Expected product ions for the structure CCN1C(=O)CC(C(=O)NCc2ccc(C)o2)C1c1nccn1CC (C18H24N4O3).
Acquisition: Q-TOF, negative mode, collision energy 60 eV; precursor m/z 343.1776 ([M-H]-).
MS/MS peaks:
[81.0357, 7] (C5H5O-)
[107.0612, 100] (C6H7N2-)
[132.0562, 6] (C7H6N3-)
[133.0390, 16] (C7H5N2O-)
[146.0361, 11]
[155.0604, 6]
[170.0456, 5]
Ion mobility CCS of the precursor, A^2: 194.2
